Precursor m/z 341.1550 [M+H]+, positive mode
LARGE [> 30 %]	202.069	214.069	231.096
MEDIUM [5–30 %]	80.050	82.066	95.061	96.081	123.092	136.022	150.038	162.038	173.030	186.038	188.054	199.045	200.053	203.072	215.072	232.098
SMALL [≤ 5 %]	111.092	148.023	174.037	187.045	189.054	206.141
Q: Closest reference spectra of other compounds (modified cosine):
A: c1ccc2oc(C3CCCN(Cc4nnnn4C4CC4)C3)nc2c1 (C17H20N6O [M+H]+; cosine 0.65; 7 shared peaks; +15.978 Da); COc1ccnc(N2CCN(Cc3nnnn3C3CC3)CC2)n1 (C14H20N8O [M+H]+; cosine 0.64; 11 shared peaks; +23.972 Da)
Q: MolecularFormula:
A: C17H20N6S
Q: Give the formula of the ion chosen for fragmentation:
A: C17H21N6S+
Q: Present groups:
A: tertiary amine; benzene ring; piperidine; thiazole
Q: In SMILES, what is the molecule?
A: c1ccc2sc(C3CCCCN3Cc3nnnn3C3CC3)nc2c1
Q: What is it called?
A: 2-{1-[(1-cyclopropyl-1H-1,2,3,4-tetrazol-5-yl)methyl]piperidin-2-yl}-1,3-benzothiazole
Q: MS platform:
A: Bruker timsTOF Pro 2
Q: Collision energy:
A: 40 eV
Q: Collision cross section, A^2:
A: 177.5
